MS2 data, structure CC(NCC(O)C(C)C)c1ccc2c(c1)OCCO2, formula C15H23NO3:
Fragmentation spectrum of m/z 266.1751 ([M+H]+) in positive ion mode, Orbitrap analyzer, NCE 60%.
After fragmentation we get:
(163.0754) 53.7, (137.0597) 6.1, (135.0440) 3.6, (120.0569) 4.4, (119.0490) 18.8, (117.0697) 6.1, (115.0541) 3.5, (107.0489) 12.0, (91.0540) 100.0, (79.0540) 4.2, (65.0383) 7.9, (45.0333) 4.1
